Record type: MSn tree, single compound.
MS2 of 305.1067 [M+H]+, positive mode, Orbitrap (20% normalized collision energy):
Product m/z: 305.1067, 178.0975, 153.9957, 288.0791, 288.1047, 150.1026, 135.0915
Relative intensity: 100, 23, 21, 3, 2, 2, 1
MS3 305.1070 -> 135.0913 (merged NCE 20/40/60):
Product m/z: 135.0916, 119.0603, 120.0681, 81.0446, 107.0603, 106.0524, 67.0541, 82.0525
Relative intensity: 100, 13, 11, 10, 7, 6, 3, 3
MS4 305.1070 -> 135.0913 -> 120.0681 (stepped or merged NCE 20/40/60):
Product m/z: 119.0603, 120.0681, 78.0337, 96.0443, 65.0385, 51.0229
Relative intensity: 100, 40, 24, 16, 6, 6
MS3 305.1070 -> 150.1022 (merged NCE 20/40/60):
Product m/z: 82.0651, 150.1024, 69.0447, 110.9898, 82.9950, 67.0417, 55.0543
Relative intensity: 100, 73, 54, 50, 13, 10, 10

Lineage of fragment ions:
C14H17N4O2S+ -(C6H6N2O2S)-> C8H11N2+ -(CH3)-> C7H8N2+
C14H17N4O2S+ -(C6H5NO2S)-> C8H12N3+
{"formula": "C14H16N4O2S", "smiles": "NC(=O)c1ccc(C(=O)N2CCC(c3ncc[nH]3)CC2)s1", "name": "5-[4-(1H-imidazol-2-yl)piperidine-1-carbonyl]thiophene-2-carboxamide"}
